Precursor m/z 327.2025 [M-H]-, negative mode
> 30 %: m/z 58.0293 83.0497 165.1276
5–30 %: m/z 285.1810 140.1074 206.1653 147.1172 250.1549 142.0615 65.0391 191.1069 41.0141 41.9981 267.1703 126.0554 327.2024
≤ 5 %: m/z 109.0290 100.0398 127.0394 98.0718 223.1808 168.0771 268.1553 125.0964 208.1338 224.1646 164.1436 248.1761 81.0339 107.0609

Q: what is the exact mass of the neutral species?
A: 328.2111
Q: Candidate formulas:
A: C15H31ClF2N2O (+1.5 ppm), C13H27F3N4O2 (+3.6 ppm), C15H28N4O4 (-3.9 ppm); 10 CHNOPSFCl formulas within 5 ppm
Q: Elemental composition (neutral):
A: C15H28N4O4
Q: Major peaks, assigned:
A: 206.1653 C12H20N3-, 165.1276 C11H17O-, 140.1074 C8H14NO-, 83.0497 C5H7O-, 58.0293 C2H4NO-
Q: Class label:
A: Organic acids and derivatives > Carboxylic acids and derivatives > Amino acids, peptides, and analogues
Q: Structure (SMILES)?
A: CCC(CC)C(NC(C)=O)C1C(N=C(N)N)CC(C(=O)O)C1O
Q: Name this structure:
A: Peramivir
Q: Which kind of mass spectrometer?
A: Orbitrap ID-X
Q: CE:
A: 30% (normalized)
